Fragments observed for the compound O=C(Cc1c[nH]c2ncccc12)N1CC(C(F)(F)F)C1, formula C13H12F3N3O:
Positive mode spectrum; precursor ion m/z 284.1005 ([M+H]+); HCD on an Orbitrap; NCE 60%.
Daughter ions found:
104.049 : 0.029
131.060 : 1.000 C8H7N2+
132.068 : 0.327 C8H8N2+
159.055 : 0.067 C9H7N2O+
188.082 : 0.039 C10H10N3O+
